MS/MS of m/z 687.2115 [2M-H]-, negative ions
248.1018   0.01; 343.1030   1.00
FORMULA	C14H15F3N4O3
GROUPS	amide, pyrazole, trifluoromethyl
SMILES	CC1Cc2c(C(=O)NCc3cc(C(F)(F)F)no3)n[nH]c2C(C)O1
INSTRUMENT	Bruker timsTOF Pro 2
COLLISION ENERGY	20 eV
CCS	255.1
